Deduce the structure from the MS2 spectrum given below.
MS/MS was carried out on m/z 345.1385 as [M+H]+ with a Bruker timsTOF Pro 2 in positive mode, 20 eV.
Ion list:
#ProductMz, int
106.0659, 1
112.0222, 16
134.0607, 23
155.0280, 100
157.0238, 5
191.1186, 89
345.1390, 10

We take [M+H]+, so the intact neutral weighs 345.1385 - 1.0073 = 344.1312 Da.
Of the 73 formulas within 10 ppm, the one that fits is C17H20N4O2S (+1.5 ppm, RDBE 10).
Main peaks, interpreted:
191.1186 C11H15N2O+, loss of C6H6N2OS
155.0280 C6H7N2OS+, loss of C11H14N2O
134.0607 C8H8NO+, loss of C9H13N3OS
112.0222 C5H6NS+, loss of C12H15N3O2
Pieces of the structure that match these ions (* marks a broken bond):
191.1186 *N(Cc1ccc(C(N)=O)cc1)C1CC1
155.0280 *C(=O)NCc1nc(C)cs1
134.0607 *Cc1ccc(C(N)=O)cc1
112.0222 *Cc1nc(C)cs1
Compound: C(N)(=O)c1ccc(CN(C(=O)NCc2nc(C)cs2)C2CC2)cc1; Formula: C17H20N4O2S
